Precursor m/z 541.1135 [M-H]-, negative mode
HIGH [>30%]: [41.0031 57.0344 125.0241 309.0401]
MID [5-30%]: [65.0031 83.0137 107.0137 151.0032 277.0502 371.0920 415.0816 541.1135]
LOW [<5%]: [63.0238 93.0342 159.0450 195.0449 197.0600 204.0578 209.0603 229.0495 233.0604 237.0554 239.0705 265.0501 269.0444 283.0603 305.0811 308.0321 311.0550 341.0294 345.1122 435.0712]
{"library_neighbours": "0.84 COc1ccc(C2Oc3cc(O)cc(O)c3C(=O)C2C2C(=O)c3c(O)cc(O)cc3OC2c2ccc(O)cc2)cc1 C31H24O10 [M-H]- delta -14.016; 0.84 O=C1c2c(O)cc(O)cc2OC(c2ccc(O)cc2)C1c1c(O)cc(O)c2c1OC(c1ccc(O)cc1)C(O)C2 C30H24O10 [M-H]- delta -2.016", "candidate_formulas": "C30H22O10 (-1.0 ppm), C27H22N6O3S2 (+2.4 ppm), C18H26Cl2F6N6S (-2.4 ppm), C14H30Cl2F5N6O2PS (+4.1 ppm), C22H28ClF4N2O3PS (+4.6 ppm); 352 CHNOPSFCl formulas within 5 ppm", "formula": "C30H22O10", "fragments": "309.0401 C17H9O6-; 125.0241 C6H5O3-; 57.0344 C3H5O-", "np_class": "Shikimates and Phenylpropanoids; Flavonoids", "groups": "ketone; phenol; benzene ring", "smiles": "O=C1c2c(O)cc(O)cc2OC(c2ccc(O)cc2)C1C1C(=O)c2c(O)cc(O)cc2OC1c1ccc(O)cc1", "instrument": "Orbitrap ID-X, MSn scans merged into one pseudo-MS2", "collision_energy": "NCE 20/30/40/60 merged"}
